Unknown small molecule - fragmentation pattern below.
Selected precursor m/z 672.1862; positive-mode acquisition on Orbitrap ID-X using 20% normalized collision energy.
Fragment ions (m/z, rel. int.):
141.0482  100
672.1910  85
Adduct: [M+H]+. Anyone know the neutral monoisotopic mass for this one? 671.1792. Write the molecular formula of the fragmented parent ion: C35H35ClN5O3S2+. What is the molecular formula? C35H34ClN5O3S2. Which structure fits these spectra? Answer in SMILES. c1ccc2cc3cc(c2c1)OCCCc1c(C(=O)O)n(C)c2c(c(Cl)ccc12)-c1c(nn(C)c1C)CSCc1cc(n(C)n1)CS3.
